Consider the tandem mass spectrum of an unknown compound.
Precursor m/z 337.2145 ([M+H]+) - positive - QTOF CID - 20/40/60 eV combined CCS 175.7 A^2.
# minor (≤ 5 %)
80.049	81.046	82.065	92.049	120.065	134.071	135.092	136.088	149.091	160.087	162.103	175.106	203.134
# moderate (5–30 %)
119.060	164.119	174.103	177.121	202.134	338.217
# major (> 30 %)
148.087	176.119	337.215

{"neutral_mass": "336.2062", "precursor_ion": "C19H25N6+", "fragments": "202.134 C12H16N3+; 176.119 C10H14N3+; 174.103 C10H12N3+; 148.087 C8H10N3+; 119.060 C7H7N2+", "formula": "C19H24N6", "rdbe": "11", "groups": "aniline nitrogen; pyrimidine", "smiles": "c1cc(N2CCCN(c3ccnc(C4CC4)n3)CC2)nc(C2CC2)n1"}
